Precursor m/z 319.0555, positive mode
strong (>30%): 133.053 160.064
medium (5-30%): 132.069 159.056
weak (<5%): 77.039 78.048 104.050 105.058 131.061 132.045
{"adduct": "[M+H]+", "neutral_mass": "318.0474", "formula": "C15H11FN2O3S", "precursor_ion": "C15H12FN2O3S+", "groups": "aniline nitrogen, sulfonamide, benzene ring, aryl fluoride", "smiles": "O=S(=O)(Nc1cccc(-c2ncco2)c1)c1cccc(F)c1", "name": "3-fluoro-N-[3-(1,3-oxazol-2-yl)phenyl]benzene-1-sulfonamide", "instrument": "Bruker timsTOF Pro 2", "collision_energy": "40 eV", "ccs": "172.4"}
